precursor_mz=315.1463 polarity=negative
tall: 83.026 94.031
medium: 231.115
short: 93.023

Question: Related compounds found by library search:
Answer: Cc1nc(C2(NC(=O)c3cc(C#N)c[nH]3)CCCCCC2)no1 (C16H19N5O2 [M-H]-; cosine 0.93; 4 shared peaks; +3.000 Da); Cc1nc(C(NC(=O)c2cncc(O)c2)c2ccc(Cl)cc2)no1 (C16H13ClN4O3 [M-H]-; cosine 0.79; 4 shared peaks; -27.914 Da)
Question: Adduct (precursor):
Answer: [M-H]-
Question: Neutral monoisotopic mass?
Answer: 316.1535
Question: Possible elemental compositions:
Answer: C16H20N4O3 (+0.1 ppm), C13H21FN4O4 (-3.5 ppm), C13H27ClF2N2S (-5.0 ppm), C14H19F3N4O (+7.8 ppm); 37 CHNOPSFCl formulas within 10 ppm
Question: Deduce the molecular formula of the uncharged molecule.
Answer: C16H20N4O3
Question: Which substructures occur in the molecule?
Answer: amide; pyridine
Question: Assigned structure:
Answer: Cc1nc(C2(NC(=O)c3ccc(O)nc3)CCCCCC2)no1
Question: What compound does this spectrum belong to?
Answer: 6-hydroxy-N-[1-(5-methyl-1,2,4-oxadiazol-3-yl)cycloheptyl]pyridine-3-carboxamide
Question: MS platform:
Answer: Bruker timsTOF Pro 2
Question: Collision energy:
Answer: 40 eV
Question: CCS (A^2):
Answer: 185.5
